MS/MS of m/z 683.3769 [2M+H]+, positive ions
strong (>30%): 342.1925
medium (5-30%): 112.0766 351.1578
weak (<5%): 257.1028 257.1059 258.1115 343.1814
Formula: C18H23N5O2
Smiles: O=C(N1CCCCC1)N1CCN(c2cc(=O)n3ccccc3n2)CC1
Instrument: Bruker timsTOF Pro 2
Collision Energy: 40 eV
Ccs: 259.2
